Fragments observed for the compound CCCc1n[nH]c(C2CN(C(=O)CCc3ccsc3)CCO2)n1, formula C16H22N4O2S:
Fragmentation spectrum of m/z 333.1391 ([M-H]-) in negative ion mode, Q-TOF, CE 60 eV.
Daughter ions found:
peak_mz: [94.0412,95.0496,96.0047,107.0487,107.0544,108.0574,111.0281,123.0810,124.0887,136.0885,138.0681,148.0751,149.0835,150.0913,165.1143,177.1146,195.1263]
ab: [7,44,7,14,3,2,10,100,66,81,6,4,98,80,51,6,31]
CCS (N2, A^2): 180.8
